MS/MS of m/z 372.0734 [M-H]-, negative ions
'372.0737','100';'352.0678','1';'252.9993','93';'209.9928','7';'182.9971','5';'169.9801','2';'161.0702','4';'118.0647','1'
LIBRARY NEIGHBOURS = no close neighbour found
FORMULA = C16H15ClF3N3O2
FRAGMENTS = 252.9993 C8H5ClF3N2O2-; 182.9971 C7H4ClN2O2-; 161.0702 C9H9N2O-
SMILES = FC(F)(F)COc1ncc(C(=O)N2CCCC2c2ccc[nH]2)cc1Cl
NAME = 3-chloro-5-[2-(1H-pyrrol-2-yl)pyrrolidine-1-carbonyl]-2-(2,2,2-trifluoroethoxy)pyridine
INSTRUMENT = Bruker timsTOF Pro 2
COLLISION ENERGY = 20 eV
CCS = 183.9
